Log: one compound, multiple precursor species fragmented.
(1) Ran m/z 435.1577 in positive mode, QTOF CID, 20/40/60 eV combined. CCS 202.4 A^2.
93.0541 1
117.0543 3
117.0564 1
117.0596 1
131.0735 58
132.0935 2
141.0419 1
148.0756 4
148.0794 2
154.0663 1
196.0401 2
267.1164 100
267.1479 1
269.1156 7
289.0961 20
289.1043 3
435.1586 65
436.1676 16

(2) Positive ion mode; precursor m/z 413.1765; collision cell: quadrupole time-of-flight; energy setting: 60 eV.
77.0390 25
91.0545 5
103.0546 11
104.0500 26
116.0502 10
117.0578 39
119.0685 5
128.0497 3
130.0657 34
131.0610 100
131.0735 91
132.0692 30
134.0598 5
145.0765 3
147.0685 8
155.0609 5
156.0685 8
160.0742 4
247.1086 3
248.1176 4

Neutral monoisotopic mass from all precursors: 412.1685 from 435.1577 as [M+Na]+, 412.1692 from 413.1765 as [M+H]+.
{"formula": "C20H24N6O2S", "fragments": "from the [M+H]+ precursor, 131.0735 C9H9N+; 130.0657 C9H8N+; 117.0578 C8H7N+; 103.0546 C8H7+; 77.0390 C6H5+", "smiles": "CCN(CC)S(=O)(=O)c1ccc2c(c1)CCN2Cc1nnnn1-c1ccccc1"}
